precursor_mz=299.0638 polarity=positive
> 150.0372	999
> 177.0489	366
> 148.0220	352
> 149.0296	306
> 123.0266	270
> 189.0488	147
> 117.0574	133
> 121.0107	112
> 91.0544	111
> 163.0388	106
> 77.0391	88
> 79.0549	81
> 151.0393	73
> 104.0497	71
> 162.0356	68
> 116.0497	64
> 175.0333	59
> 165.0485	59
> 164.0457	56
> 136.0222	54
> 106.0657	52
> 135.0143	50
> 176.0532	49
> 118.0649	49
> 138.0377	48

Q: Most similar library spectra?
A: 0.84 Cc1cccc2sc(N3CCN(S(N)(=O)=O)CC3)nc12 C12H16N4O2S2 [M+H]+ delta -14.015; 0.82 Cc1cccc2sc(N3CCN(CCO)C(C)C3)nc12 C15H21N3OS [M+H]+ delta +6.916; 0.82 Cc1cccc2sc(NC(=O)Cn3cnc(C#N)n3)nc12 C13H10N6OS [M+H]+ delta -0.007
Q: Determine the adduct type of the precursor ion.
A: [M+H]+
Q: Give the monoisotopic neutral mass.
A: 298.0558
Q: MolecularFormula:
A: C11H14N4O2S2
Q: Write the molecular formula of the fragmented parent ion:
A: C11H15N4O2S2+
Q: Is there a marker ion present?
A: 77.0391 = phenyl
Q: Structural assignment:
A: Cc1cccc2sc(N3CC(NS(N)(=O)=O)C3)nc12
Q: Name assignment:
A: N-[1-(4-methyl-1,3-benzothiazol-2-yl)azetidin-3-yl]aminosulfonamide
Q: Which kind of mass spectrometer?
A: Bruker timsTOF Pro 2
Q: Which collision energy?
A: 60 eV
Q: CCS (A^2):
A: 164.7
